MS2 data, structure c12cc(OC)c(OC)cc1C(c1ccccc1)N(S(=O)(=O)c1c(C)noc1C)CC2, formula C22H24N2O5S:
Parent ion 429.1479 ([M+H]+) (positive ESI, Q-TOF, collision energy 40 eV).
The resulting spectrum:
# m/z	height %	Ion
91.055	81	C7H7+
105.070	8	C8H9+
115.055	10	C9H7+
150.068	33	C9H10O2+
165.091	100	C10H13O2+
189.033	34
190.087	10	C11H12NO2+
222.104	27	C16H14O+
238.099	11	C16H14O2+
252.110	9
253.122	20
268.134	14	C17H18NO2+
